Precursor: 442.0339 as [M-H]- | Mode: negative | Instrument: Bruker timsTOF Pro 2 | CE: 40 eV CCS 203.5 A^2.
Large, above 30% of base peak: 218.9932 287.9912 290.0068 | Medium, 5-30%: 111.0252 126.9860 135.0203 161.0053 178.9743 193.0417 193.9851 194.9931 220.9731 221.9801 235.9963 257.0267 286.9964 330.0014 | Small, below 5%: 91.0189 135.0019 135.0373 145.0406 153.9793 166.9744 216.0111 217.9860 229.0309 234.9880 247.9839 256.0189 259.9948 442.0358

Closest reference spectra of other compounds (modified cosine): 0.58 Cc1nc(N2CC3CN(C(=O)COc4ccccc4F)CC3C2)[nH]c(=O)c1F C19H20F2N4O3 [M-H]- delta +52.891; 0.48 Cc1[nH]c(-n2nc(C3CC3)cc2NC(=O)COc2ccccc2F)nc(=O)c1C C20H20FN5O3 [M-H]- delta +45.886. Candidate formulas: C20H14FN3O4S2 (+0.5 ppm), C21H18NO4PS2 (-0.7 ppm), C16H17ClF3NO6S (-1.2 ppm), C22H16Cl2FN3S (-3.2 ppm), C16H15F5NO4PS (+7.3 ppm); 320 CHNOPSFCl formulas within 10 ppm. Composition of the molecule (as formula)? C20H14FN3O4S2. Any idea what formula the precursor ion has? C20H13FN3O4S2-. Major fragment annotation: 330.0014 C14H8N3O3S2-; 287.9912 C12H6N3O2S2-; 235.9963 C9H6N3OS2-; 221.9801 C8H4N3OS2-; 193.9851 C7H4N3S2-; 178.9743 C7H3N2S2-; 111.0252 C6H4FO-. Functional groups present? amide; benzene ring; furan; thiophene; thiazole; aryl fluoride. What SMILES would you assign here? O=C(COc1ccccc1F)Nc1nc(-c2cccs2)c(NC(=O)c2ccco2)s1.
